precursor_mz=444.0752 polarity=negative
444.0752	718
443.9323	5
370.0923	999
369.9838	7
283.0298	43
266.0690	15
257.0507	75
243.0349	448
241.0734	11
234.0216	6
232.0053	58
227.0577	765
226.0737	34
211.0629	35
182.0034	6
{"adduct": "[M-H]-", "formula": "C20H14F3N5O2S", "fragments": "283.0298 C13H7N4O2S-; 257.0507 C12H9N4OS-; 243.0349 C11H7N4OS-; 232.0053 C9H5F3NOS-; 211.0629 C11H7N4O-", "rdbe": "15", "smiles": "O=C(CSc1nc2[nH]ncc2c(=O)n1-c1ccccc1)Nc1cccc(C(F)(F)F)c1", "instrument": "Orbitrap ID-X", "collision_energy": "NCE 20"}
